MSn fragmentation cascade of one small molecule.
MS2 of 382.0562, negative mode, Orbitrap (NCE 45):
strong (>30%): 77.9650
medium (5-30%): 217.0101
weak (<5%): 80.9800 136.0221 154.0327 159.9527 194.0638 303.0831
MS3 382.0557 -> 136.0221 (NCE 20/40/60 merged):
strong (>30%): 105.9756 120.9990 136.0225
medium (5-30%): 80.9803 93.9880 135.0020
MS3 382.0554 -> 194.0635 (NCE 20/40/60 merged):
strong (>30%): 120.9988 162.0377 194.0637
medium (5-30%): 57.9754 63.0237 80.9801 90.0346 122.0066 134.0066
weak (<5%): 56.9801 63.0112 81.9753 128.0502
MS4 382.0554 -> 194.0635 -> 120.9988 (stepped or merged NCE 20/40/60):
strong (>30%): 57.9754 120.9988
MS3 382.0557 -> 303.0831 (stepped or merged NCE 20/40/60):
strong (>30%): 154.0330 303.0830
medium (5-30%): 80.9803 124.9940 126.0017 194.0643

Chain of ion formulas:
C12H20N3O5S3- -(C5H14N2O5S2)-> C7H6NS-
C12H20N3O5S3- -(HNO2S)-> C12H19N2O3S2-
Determine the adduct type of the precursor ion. [M-H]-. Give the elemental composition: C12H21N3O5S3. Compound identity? Brinzolamide. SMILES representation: CCNC1CN(CCCOC)S(=O)(=O)c2sc(S(N)(=O)=O)cc21.
